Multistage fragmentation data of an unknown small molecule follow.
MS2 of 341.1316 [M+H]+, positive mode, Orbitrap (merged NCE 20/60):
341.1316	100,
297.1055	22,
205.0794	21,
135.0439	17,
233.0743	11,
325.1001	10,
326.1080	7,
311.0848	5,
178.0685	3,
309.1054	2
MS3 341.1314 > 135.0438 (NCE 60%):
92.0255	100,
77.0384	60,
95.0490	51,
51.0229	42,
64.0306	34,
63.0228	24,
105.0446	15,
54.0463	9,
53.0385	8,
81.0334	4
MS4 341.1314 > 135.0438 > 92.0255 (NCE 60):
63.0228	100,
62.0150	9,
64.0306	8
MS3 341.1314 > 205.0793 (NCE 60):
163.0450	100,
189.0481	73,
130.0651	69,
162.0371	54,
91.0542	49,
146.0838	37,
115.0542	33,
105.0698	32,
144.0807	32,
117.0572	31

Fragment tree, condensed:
C19H21N2O2S+ -(C11H14N2S)-> C8H7O2+ -(C2H3O)-> C6H4O+
C19H21N2O2S+ -(C8H8O2)-> C11H13N2S+
Q: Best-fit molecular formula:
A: C19H20N2O2S
Q: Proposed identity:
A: (3-amino-5-ethyl-4,6-dimethylthieno[2,3-b]pyridin-2-yl)(4-methoxyphenyl)methanone
Q: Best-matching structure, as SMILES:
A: CCc1c(C)nc2sc(C(=O)c3ccc(OC)cc3)c(N)c2c1C
